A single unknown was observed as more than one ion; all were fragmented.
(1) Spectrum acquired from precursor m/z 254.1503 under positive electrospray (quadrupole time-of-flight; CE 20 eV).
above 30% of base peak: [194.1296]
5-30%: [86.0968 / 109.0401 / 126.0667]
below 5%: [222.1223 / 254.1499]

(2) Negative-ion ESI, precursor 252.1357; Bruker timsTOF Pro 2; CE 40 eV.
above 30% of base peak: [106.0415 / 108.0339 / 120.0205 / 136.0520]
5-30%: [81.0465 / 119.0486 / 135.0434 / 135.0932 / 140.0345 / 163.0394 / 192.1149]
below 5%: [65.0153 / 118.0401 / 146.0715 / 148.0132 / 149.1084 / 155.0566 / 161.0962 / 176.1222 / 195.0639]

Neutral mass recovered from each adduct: 253.1430 from 254.1503 as [M+H]+, 253.1430 from 252.1357 as [M-H]-.
What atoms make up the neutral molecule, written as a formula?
C12H19N3O3
Fragment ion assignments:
from the [M-H]- precursor, 192.1149 C10H14N3O-; 136.0520 C6H6N3O-; 108.0339 C5H4N2O-; 106.0415 C5H4N3-; 81.0465 C4H5N2-
Elucidated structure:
COC(=O)C(NC(=O)c1cc(C)n[nH]1)C(C)(C)C
Known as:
methyl 3,3-dimethyl-2-[(3-methyl-1H-pyrazol-5-yl)formamido]butanoate
